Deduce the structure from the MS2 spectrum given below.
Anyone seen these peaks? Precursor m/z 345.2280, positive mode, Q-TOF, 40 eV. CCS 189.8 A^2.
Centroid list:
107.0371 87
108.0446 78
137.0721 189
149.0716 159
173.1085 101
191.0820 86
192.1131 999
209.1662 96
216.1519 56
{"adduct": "[M+H]+", "neutral_mass": "344.2212", "precursor_ion": "C19H29N4O2+", "fragments": "192.1131 C10H14N3O+, 149.0716 C8H9N2O+, 137.0721 C7H9N2O+", "formula": "C19H28N4O2", "rdbe": "8", "groups": "amide, methoxy, tertiary amine, pyrimidine", "smiles": "COc1ncnc2c1CN(C(C)C(=O)NCCC1=CCCCC1)CC2", "name": "N-[2-(cyclohex-1-en-1-yl)ethyl]-2-{4-methoxy-5H,6H,7H,8H-pyrido[4,3-d]pyrimidin-6-yl}propanamide"}
